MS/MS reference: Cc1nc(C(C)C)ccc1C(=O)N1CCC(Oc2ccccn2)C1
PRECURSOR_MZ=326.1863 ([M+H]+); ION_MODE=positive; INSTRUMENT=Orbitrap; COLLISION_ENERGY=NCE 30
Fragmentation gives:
96.044 83 C5H6NO+
134.096 20 C9H12N+
162.091 999 C10H12NO+
231.149 176 C14H19N2O+
326.186 42 C19H24N3O2+
